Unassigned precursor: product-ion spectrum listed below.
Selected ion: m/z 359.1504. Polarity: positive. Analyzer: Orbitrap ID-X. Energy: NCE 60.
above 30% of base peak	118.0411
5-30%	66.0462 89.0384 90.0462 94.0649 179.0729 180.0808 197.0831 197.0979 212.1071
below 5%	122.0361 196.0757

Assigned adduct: [M+H]+. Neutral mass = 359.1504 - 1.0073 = 358.1431 Da.
Searched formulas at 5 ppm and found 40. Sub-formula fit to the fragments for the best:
C12H20FN8O2P +0.1 ppm, 100%
C21H18N4O2 +0.4 ppm, 97%
C11H16F2N10O2 +1.5 ppm, 97%
C18H19FN4O3 -2.8 ppm, 97%
C11H19FN10OS -4.7 ppm, 98%
Fragment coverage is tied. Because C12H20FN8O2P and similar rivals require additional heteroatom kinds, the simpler C21H18N4O2 is chosen (+0.4 ppm; RDBE 15).
Consistent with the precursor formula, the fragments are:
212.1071 C14H14NO+, loss of C7H5N3O
180.0808 C13H10N+, loss of C8H9N3O2
179.0729 C13H9N+, loss of C8H10N3O2
118.0411 C8H6O+, loss of C13H13N4O
94.0649 C6H8N+, loss of C15H11N3O2
90.0462 C7H6+, loss of C14H13N4O2
89.0384 C7H5+, loss of C14H14N4O2
66.0462 C5H6+, loss of C16H13N4O2
The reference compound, COc1ccccc1NC(=O)c1ccc(Cn2nnc3ccccc32)cc1, has the formula C21H18N4O2.
